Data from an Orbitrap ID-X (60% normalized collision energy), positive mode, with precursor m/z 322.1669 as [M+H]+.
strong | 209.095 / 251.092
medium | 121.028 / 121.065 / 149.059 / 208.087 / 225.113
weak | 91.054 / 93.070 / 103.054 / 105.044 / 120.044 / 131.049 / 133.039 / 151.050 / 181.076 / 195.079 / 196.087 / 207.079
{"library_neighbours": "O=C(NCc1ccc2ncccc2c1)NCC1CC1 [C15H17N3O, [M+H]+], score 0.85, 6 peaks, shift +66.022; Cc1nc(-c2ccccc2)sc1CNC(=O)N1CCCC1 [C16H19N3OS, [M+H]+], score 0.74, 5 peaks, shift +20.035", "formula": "C18H19N5O", "groups": "urea, benzene ring, pyridine, imidazole", "name": "1-{[6-(1H-1,3-benzodiazol-1-yl)pyridin-3-yl]methyl}-3-cyclobutylurea", "smiles": "O=C(NCc1ccc(-n2cnc3ccccc32)nc1)NC1CCC1"}
